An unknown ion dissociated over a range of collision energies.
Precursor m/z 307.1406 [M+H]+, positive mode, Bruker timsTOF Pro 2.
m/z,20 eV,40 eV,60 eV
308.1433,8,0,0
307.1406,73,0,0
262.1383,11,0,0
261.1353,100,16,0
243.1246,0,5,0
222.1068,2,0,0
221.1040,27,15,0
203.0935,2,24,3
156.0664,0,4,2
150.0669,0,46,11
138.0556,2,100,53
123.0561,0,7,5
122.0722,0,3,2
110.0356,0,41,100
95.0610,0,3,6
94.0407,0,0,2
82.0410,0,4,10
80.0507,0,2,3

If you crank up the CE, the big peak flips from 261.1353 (C13H17N4O2+) to 110.0356 (C4H4N3O+).
Formula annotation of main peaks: 261.1353 C13H17N4O2+; 221.1040 C10H13N4O2+; 203.0935 C10H11N4O+; 150.0669 C7H8N3O+; 138.0556 C7H8NO2+; 110.0356 C4H4N3O+; 82.0410 C3H4N3+. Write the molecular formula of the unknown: C14H18N4O4. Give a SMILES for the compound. CC(C)c1cc(C(=O)Nc2cnn(C(C)(C)C(=O)O)c2)no1.
